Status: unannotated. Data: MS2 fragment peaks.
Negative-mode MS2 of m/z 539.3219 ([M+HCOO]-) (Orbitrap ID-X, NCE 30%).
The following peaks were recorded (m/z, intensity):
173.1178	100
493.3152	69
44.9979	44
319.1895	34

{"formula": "C28H46O7", "name": "Makisteron-A", "smiles": "CC(CC(O)C(C)(O)C1CCC2(O)C3=CC(=O)C4CC(O)C(O)CC4(C)C3CCC12C)C(C)(C)O", "reported_from": "Taxus cuspidata, Rhaponticum carthamoides, among others"}
